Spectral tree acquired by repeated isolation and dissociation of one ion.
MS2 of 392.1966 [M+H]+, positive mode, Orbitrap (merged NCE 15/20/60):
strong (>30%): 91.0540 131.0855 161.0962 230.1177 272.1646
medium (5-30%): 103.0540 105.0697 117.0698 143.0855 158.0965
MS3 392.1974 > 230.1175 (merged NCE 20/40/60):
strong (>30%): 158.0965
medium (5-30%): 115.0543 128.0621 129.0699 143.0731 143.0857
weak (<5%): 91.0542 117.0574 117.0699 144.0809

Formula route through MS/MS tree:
C23H26N3O3+ -(C9H10N2O)-> C14H16NO2+
State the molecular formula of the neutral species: C23H25N3O3. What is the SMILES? c1(OC2CCN(C(=O)C3(c4ccccc4)CCOCC3)CC2)ncccc1C#N.
